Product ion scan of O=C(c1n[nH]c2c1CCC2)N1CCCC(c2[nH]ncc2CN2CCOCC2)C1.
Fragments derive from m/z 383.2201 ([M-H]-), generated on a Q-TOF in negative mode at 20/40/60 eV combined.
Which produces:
tall (over 30%) | 296.151 [C16H18N5O-]
medium (5 to 30%) | 162.065 [C8H8N3O-] 162.106 [C9H12N3-]
short (up to 5%) | 296.193
Ion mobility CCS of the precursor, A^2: 206.2
